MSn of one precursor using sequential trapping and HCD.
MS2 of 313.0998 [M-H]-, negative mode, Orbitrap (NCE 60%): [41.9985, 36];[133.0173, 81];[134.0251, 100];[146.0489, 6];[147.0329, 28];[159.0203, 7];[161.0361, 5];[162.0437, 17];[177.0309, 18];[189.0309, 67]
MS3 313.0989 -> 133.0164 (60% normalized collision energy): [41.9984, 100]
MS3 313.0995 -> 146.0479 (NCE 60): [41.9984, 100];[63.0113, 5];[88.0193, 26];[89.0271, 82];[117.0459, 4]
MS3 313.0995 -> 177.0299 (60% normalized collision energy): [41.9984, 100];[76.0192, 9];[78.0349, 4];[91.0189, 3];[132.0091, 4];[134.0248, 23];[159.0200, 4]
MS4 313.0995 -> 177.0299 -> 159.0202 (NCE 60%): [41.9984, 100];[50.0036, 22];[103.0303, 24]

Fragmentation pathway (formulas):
C17H14FN2O3- -(C10H11FNO)-> C7H3NO2-
C17H14FN2O3- -(C9H8FO2)-> C8H6N2O-
C17H14FN2O3- -(C9H9F)-> C8H5N2O3- -(H2O)-> C8H3N2O2-
Q: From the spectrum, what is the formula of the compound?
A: C17H15FN2O3
Q: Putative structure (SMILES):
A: CC(CNC(=O)c1cccc2[nH]c(=O)oc12)c1cccc(F)c1
